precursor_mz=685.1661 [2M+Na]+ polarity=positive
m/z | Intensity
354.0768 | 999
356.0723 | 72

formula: C17H17NO4S
instrument: Bruker timsTOF Pro 2
collision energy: 40 eV
ccs: 245.8
